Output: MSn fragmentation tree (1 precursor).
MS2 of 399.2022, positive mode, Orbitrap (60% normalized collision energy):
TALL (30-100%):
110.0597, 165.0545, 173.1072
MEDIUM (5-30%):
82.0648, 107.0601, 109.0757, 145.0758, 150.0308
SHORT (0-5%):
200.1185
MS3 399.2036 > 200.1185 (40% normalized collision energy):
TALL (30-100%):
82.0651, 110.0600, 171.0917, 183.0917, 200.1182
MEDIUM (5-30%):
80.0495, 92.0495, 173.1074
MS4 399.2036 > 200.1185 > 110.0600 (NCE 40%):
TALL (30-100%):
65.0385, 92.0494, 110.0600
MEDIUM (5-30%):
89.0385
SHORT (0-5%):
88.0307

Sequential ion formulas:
C21H27N4O4+ -(C9H13NO4)-> C12H14N3+
{"adduct": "[M+H]+", "formula": "C21H26N4O4", "smiles": "COc1cccc(OC)c1C(=O)NCc1cccnc1N1CCC(C(N)=O)CC1"}
